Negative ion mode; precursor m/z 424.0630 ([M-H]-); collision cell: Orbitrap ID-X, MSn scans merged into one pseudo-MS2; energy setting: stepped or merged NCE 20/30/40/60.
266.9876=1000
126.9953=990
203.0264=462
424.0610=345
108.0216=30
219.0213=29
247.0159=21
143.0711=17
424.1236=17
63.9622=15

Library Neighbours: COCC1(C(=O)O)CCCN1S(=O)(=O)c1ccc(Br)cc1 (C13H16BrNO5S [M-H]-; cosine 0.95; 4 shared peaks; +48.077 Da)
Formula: C19H20ClNO6S
Fragments: 266.9876 C12H8ClO3S-; 203.0264 C12H8ClO-; 126.9953 C6H4ClO-
Smiles: O=C(NO)C1(CS(=O)(=O)c2ccc(Oc3ccc(Cl)cc3)cc2)CCOCC1
